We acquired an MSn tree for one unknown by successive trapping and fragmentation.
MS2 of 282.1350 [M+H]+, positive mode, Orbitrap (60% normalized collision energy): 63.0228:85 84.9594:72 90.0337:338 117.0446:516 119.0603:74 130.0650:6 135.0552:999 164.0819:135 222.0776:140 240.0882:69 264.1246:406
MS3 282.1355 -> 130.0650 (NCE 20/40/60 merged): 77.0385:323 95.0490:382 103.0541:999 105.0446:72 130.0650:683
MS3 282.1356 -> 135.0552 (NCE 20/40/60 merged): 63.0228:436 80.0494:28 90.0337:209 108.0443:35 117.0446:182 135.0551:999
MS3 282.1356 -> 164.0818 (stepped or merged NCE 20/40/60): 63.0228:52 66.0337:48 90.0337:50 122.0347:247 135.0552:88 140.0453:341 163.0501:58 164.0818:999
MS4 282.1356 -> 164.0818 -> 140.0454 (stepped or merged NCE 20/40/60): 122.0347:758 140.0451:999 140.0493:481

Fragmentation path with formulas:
C15H16N5O+ -(C8H9N3)-> C7H7N2O+
C15H16N5O+ -(C7H6N2)-> C8H10N3O+
- Provide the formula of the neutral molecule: C15H15N5O
- Best-matching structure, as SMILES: Cc1nc(C(=O)Nc2cc3n(n2)CCCC3)ccc1C#N
